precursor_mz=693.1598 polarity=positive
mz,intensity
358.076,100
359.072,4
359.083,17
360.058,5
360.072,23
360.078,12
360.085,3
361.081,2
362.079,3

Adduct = [2M+Na]+
Formula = C16H18ClN3OS
Instrument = Bruker timsTOF Pro 2
Collision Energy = 20 eV
Ccs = 266.1
